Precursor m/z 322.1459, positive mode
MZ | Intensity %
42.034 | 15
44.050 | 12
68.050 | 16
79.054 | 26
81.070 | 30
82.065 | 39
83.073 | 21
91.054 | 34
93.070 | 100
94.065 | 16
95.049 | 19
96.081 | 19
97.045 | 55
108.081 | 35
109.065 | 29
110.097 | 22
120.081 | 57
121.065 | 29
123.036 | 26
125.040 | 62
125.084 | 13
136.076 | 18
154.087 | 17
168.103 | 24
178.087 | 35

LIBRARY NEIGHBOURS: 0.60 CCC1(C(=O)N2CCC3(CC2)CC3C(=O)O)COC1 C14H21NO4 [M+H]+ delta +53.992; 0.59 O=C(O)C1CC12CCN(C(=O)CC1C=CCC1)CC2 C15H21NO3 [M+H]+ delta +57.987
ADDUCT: [M+H]+
CANDIDATE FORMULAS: C11H24N5O2PS (-0.7 ppm), C10H20FN7O2S (+0.9 ppm), C17H20FNO4 (+3.1 ppm), C15H22F3NOS (+3.7 ppm), C15H17F2N5O (-4.6 ppm); 18 CHNOPSFCl formulas within 5 ppm
FORMULA: C17H20FNO4
FRAGMENTS: 125.040 C7H6FO+, 120.081 C8H10N+, 108.081 C7H10N+, 97.045 C6H6F+, 93.070 C7H9+, 91.054 C7H7+, 82.065 C5H8N+, 81.070 C6H9+
RDBE: 8
SMILES: COC(=O)C1CC12CCN(C(=O)COc1ccc(F)cc1)CC2
INSTRUMENT: Orbitrap ID-X
COLLISION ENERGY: NCE 60%
